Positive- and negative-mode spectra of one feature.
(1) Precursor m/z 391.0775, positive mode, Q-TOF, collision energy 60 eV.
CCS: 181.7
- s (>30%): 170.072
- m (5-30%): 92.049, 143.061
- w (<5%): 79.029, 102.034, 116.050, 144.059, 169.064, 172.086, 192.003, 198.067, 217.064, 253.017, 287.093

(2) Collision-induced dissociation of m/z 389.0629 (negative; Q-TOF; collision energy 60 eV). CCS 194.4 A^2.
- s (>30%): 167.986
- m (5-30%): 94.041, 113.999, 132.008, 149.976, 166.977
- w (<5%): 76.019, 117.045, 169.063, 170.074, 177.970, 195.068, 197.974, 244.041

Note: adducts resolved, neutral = 390.0702 from 391.0775 as [M+H]+; 390.0702 from 389.0629 as [M-H]-.
- Which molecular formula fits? C18H13ClF2N4O2
- Product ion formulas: from the [M-H]- precursor, 177.970 C8HClNO2-; 167.986 C7H3ClNO2-; 149.976 C7HClNO-; 132.008 C7H2NO2-; 94.041 C4H4N3-
- Molecular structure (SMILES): O=C(Nc1ccc(Cl)c(OC(F)F)c1)c1cccc(Nc2ncccn2)c1
- State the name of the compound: N-[4-chloro-3-(difluoromethoxy)phenyl]-3-[(pyrimidin-2-yl)amino]benzamide
